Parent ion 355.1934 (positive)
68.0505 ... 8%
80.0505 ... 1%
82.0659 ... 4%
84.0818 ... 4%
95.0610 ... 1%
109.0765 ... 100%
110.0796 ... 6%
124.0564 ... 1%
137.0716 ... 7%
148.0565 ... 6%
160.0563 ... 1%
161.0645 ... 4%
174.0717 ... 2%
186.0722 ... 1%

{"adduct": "[M+H]+", "neutral_mass": "354.1856", "candidate_formulas": "C20H23FN4O (+1.5 ppm), C12H30N6O2S2 (-2.9 ppm), C19H27FO5 (+5.3 ppm); 46 CHNOPSFCl formulas within 10 ppm", "formula": "C20H23FN4O", "precursor_ion": "C20H24FN4O+", "fragments": "161.0645 C10H8FN+; 148.0565 C9H7FN+; 137.0716 C7H9N2O+; 109.0765 C6H9N2+; 84.0818 C5H10N+; 82.0659 C5H8N+; 68.0505 C4H6N+", "groups": "amide, benzene ring, indole, piperidine, pyrazole, aryl fluoride", "smiles": "c1c(CC(=O)N2CCC(c3c[nH]c4ccc(F)cc34)CC2)c(C)nn1C", "instrument": "Bruker timsTOF Pro 2", "collision_energy": "60 eV", "ccs": "180.2"}
